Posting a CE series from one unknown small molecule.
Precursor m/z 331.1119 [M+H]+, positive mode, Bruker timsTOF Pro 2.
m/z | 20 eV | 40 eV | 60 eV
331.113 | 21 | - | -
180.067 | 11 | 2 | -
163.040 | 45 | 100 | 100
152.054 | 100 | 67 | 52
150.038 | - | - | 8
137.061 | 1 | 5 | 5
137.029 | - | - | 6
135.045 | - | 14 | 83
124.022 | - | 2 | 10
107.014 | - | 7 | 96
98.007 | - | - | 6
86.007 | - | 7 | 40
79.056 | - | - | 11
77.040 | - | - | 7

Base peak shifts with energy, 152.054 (C8H10NS+) first, then 163.040 (C9H7O3+) at the top of the ramp.
Identify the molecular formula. C17H18N2O3S. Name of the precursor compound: N-[1-(1,3-thiazol-2-yl)cyclopentyl]-2,3-dihydro-1,4-benzodioxine-6-carboxamide. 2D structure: c12ccc(C(=O)NC3(c4nccs4)CCCC3)cc1OCCO2.
